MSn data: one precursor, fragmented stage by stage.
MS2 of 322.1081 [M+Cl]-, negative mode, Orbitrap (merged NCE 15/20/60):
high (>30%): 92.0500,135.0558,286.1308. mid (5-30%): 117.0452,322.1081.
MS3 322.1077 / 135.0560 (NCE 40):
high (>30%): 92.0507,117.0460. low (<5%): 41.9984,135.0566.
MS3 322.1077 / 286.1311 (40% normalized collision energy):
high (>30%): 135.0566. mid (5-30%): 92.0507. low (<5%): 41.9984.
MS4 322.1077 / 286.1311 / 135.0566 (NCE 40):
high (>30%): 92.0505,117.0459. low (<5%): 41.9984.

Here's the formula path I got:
C14H17ClN5O2-, minus C7H10ClN3O gives C7H7N2O-
C14H17ClN5O2-, minus ClH gives C14H16N5O2-, minus C7H9N3O gives C7H7N2O-
- Candidate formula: C14H17N5O2
- Identify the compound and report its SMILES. Cc1cc(CNC(=O)Nc2ccc(C(N)=O)cc2)n(C)n1
